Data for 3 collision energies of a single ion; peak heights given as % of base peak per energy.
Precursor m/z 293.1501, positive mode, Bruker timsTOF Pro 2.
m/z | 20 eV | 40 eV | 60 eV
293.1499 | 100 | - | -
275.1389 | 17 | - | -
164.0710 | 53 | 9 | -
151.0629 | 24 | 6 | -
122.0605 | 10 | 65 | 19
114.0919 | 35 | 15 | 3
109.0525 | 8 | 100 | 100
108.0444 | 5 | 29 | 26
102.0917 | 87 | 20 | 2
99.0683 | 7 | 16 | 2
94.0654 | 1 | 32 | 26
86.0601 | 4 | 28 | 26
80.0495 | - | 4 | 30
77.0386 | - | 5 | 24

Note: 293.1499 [C15H21N2O4+] is the top peak at low CE, replaced by 109.0525 [C6H7NO+] once the energy is high.
Name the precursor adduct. [M+H]+. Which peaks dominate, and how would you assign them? 275.1389 C15H19N2O3+; 164.0710 C9H10NO2+; 151.0629 C8H9NO2+; 122.0605 C7H8NO+; 114.0919 C6H12NO+; 109.0525 C6H7NO+; 108.0444 C6H6NO+; 102.0917 C5H12NO+. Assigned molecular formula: C15H20N2O4. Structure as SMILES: CC1CN(C(=O)COc2ccc(NC(C)=O)cc2)CCO1.
